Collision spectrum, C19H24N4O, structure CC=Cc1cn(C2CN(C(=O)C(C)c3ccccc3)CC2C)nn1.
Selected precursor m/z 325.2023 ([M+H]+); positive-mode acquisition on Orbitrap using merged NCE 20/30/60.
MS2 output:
over 30%: 84.080 [C5H10N+] 105.069 [C8H9+]
5 to 30%: 110.071 [C5H8N3+] 136.075 [C8H10NO+] 148.112 [C10H14N+] 165.138 190.134 216.138 [C14H18NO+] 325.202 [C19H25N4O+]
up to 5%: 55.054 [C4H7+] 67.054 [C5H7+] 79.054 [C6H7+]
